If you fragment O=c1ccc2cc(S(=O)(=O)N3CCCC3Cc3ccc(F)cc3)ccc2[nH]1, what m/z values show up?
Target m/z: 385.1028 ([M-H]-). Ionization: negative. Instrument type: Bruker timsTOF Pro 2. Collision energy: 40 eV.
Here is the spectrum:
114.0343;0.02 C8H4N- | 143.0376;1.00 C9H5NO- | 159.0323;0.23 | 206.9994;0.07 C9H5NO3S- | 385.1018;0.11 C20H18FN2O3S-
Collision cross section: 204.3
